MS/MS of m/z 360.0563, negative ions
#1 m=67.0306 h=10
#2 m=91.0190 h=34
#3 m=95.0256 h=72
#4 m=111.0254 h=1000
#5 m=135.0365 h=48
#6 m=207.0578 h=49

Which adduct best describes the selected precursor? [M-H]-
Neutral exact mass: 361.0629
Candidate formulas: C17H13ClFN3O3 (+1.7 ppm), C13H14F3N5S2 (-1.9 ppm), C13H11F4N5OS (+4.2 ppm), C10H18ClF2N5OS2 (+7.3 ppm), C10H17F6NO2S2 (+8.5 ppm); 121 CHNOPSFCl formulas within 10 ppm
What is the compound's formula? C17H13ClFN3O3
Structural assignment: CC(Oc1ccc(F)cc1)C(=O)Nc1nonc1-c1ccc(Cl)cc1
Instrument: Bruker timsTOF Pro 2
Which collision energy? 40 eV
CCS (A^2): 177.9
